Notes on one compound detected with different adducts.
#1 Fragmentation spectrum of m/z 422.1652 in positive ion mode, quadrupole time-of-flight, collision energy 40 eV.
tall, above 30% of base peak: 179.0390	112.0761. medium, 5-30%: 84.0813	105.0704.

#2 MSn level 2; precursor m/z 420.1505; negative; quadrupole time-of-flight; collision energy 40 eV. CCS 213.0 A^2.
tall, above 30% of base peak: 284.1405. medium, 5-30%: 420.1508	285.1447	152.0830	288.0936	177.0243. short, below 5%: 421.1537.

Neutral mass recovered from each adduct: 421.1579 from 422.1652 as [M+H]+, 421.1578 from 420.1505 as [M-H]-.
Q: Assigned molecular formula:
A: C22H23N5O2S
Q: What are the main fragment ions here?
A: from the [M+H]+ precursor, 179.0390 C7H7N4S+, 112.0761 C6H10NO+, 105.0704 C8H9+, 84.0813 C5H10N+
Q: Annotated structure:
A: C1CN(C(=O)CCc2ccccc2)CCC1C(=O)Nc1nnc(-c2ccccn2)s1
